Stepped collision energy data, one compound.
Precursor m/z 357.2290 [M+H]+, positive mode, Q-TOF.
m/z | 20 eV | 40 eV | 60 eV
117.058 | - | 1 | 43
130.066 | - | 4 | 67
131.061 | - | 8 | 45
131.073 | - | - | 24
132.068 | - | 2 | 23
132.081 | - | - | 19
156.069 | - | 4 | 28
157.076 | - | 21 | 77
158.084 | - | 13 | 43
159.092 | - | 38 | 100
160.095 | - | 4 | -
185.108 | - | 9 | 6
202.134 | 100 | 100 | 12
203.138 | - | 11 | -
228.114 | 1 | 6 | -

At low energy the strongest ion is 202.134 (C12H16N3+), but at high energy 159.092 (C10H11N2+) outgrows it.
Major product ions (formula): 202.134 C12H16N3+; 159.092 C10H11N2+; 158.084 C10H10N2+; 157.076 C10H9N2+; 156.069 C10H8N2+; 132.068 C8H8N2+; 131.061 C8H7N2+; 130.066 C9H8N+
Which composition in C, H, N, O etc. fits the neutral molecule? C20H28N4O2
Structure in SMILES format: O=C(NCCC1CCCOC1)N1CCN(c2cccc3[nH]ccc23)CC1
